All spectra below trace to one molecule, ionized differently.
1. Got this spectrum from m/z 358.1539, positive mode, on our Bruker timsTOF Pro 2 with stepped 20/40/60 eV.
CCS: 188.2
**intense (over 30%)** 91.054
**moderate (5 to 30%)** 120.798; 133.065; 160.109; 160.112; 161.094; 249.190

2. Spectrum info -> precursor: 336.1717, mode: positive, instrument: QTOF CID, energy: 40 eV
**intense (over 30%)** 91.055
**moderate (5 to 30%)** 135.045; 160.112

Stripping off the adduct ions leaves 335.1647 from 358.1539 as [M+Na]+, 335.1644 from 336.1717 as [M+H]+.
Anyone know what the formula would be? C20H21N3O2. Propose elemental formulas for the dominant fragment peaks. from the [M+H]+ precursor, 160.112 C11H14N+; 91.055 C7H7+. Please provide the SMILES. COc1ccc(-c2nc(CN(Cc3ccccc3)C3CC3)no2)cc1.
